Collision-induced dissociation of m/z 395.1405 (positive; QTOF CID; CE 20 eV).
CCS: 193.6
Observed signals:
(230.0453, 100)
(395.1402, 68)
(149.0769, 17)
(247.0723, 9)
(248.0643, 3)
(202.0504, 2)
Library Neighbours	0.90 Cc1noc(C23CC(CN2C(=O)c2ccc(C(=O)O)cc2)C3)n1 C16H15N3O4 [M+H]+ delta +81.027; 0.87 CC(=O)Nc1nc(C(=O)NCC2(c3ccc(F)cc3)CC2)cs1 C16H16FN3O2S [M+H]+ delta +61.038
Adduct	[M+H]+
Candidate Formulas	C22H19FN2O4 (+0.9 ppm), C9H22Cl2F2N10O (+2.3 ppm), C17H22N4O5S (+5.4 ppm), C12H20ClF5N6O (+6.3 ppm); 156 CHNOPSFCl formulas within 10 ppm
Formula	C22H19FN2O4
Fragments	247.0723 C12H11N2O4+; 230.0453 C12H8NO4+; 149.0769 C10H10F+
Rdbe	14
Smiles	O=C(NC1CC(c2ccccc2F)C1)c1ncoc1-c1ccc2c(c1)OCCO2
